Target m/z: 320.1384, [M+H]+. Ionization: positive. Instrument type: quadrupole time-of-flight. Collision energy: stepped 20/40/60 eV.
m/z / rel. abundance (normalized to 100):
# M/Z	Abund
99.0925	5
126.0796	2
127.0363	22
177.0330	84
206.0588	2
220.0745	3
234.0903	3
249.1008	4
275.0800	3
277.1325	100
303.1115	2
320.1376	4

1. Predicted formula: C14H17F4N3O
2. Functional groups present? tertiary amine; urea; benzene ring; trifluoromethyl; aryl fluoride
3. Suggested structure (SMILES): C1CCN(Cc2ccc(F)cc2C(F)(F)F)CCN1C(N)=O
